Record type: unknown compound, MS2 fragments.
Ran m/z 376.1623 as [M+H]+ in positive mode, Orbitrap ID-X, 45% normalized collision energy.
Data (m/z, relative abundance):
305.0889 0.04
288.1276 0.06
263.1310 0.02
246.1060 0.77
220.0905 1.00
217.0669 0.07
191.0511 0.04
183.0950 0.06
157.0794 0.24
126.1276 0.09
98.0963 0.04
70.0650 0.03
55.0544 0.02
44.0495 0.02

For [M+H]+ the neutral molecule weighs 376.1623 - 1.0073 = 375.1550.
My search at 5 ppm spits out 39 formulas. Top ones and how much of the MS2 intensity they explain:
C18H25N5S2 -0.3 ppm, 99%
C12H24F3N5O3S -0.5 ppm, 97%
C16H27FN3O2PS +1.2 ppm, 100%
Rather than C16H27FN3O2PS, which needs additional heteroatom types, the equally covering C18H25N5S2 is selected (-0.3 ppm, RDBE 9).
Peak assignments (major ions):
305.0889 C14H17N4S2+, loss of C4H9N
288.1276 C14H18N5S+, loss of C4H8S
246.1060 C13H16N3S+, loss of C5H10N2S
220.0905 C11H14N3S+, loss of C7H12N2S
217.0669 C11H11N3S+, loss of C7H15N2S
183.0950 C9H15N2S+, loss of C9H11N3S
157.0794 C7H13N2S+, loss of C11H13N3S
Chemical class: Organoheterocyclic compounds > Diazinanes > Piperazines
Final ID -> CCCc1cc2c(N3CCN(C4=NCC(C)(C)S4)CC3)ncnc2s1 | C18H25N5S2
